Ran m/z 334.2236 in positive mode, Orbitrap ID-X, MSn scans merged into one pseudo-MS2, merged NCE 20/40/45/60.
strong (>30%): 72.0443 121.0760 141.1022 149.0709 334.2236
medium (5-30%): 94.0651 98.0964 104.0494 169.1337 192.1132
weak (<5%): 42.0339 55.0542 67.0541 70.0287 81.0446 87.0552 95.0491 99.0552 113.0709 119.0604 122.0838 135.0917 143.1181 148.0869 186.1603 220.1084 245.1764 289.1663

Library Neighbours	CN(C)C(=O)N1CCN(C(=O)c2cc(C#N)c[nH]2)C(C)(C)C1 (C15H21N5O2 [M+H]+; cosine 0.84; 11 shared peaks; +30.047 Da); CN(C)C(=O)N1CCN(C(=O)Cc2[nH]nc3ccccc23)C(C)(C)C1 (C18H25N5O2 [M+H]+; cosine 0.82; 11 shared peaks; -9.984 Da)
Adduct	[M+H]+
Neutral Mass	333.2165
Candidate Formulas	C17H27N5O2 (-0.5 ppm), C12H28ClN9 (+2.1 ppm), C12H27F4N5O (+3.5 ppm), C16H31NO6 (+3.6 ppm), C14H28FN5O3 (-3.9 ppm); 6 CHNOPSFCl formulas within 5 ppm
Formula	C17H27N5O2
Name	4-{5H,6H,7H,8H-imidazo[1,5-a]pyridine-7-carbonyl}-N,N,3,3-tetramethylpiperazine-1-carboxamide
Smiles	CN(C)C(=O)N1CCN(C(=O)C2CCn3cncc3C2)C(C)(C)C1
